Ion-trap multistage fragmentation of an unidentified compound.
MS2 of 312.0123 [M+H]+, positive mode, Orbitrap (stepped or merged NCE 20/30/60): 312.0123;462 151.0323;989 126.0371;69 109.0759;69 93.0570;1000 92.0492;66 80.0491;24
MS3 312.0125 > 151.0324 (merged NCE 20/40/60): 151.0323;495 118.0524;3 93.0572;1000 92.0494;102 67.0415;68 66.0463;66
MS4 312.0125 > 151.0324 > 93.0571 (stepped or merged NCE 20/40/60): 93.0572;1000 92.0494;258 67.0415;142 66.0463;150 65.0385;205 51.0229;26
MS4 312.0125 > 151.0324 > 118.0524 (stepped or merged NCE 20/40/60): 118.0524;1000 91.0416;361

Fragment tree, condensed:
C13H12Cl2N3S+ -(C6H5Cl2N)-> C7H7N2S+ -(CNS)-> C6H7N+
C13H12Cl2N3S+ -(C6H5Cl2N)-> C7H7N2S+ -(HS)-> C7H6N2+
Question: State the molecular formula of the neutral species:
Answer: C13H11Cl2N3S
Question: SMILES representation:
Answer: SC(=NCc1cccnc1)Nc1ccc(Cl)c(Cl)c1
